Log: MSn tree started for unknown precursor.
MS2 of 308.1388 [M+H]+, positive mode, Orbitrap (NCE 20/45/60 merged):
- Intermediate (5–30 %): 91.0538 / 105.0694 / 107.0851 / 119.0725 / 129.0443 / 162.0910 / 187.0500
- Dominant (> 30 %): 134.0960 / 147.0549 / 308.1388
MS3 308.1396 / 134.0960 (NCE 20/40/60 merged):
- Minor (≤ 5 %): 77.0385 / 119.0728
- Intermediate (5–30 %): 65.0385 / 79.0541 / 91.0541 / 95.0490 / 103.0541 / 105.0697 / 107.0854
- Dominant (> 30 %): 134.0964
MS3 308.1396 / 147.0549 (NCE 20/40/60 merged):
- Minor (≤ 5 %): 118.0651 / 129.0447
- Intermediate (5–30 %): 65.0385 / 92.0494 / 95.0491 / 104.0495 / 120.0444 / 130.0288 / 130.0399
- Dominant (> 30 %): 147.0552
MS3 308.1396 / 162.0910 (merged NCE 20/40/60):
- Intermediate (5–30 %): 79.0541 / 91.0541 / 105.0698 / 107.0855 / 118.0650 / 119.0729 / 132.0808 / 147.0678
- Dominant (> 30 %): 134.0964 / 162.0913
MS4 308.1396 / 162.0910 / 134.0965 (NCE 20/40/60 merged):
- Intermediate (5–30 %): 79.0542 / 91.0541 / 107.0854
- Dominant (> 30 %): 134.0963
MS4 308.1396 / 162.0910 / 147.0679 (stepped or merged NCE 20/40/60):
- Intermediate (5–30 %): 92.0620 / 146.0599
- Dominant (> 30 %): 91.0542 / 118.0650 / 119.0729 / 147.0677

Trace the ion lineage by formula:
C18H18N3O2+, minus C9H6N2O2 gives C9H12N+
C18H18N3O2+, minus C10H11NO gives C8H7N2O+
C18H18N3O2+, minus C8H6N2O gives C10H12NO+, minus CO gives C9H12N+
C18H18N3O2+, minus C8H6N2O gives C10H12NO+, minus CH3 gives C9H9NO+
{"formula": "C18H17N3O2", "smiles": "Cc1ccc(C)c(NC(=O)Cn2cnc3ccccc3c2=O)c1"}
